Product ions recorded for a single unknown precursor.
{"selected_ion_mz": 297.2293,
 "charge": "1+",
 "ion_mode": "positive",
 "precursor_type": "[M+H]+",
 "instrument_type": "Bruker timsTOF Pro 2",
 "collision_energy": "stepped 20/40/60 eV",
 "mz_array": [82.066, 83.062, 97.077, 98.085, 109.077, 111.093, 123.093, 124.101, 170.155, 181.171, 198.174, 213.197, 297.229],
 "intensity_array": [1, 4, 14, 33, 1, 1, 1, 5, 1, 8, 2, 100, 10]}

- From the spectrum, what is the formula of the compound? C15H28N4O2
- Best-matching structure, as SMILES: COC(CC(C)C)CN1CCN(C)C(c2nc(C)no2)C1
